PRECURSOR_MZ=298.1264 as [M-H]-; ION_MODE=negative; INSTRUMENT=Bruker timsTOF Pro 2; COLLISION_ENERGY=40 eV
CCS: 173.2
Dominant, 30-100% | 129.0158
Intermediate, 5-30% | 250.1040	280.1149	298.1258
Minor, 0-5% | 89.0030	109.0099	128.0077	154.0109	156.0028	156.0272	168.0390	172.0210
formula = C15H19F2NO3
smiles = C1CCCC(NC(=O)c2cc(F)c(O)c(F)c2)C(CO)C1
